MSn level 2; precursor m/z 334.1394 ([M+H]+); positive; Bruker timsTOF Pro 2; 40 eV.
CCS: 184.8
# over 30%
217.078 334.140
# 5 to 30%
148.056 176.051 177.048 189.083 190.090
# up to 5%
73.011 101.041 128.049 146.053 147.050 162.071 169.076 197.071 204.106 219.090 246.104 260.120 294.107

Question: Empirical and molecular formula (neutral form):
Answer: C17H20FN3OS
Question: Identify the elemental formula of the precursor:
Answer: C17H21FN3OS+
Question: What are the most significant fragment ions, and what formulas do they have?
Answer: 217.078 C12H10FN2O+; 190.090 C11H11FN2+; 189.083 C11H10FN2+; 176.051 C10H7FNO+; 148.056 C9H7FN+
Question: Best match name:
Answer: 4-[4-(3,5-dimethyl-1H-pyrazol-1-yl)-3-fluorobenzoyl]-1,4-thiazepane
Question: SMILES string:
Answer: Cc1cc(C)n(-c2ccc(C(=O)N3CCCSCC3)cc2F)n1
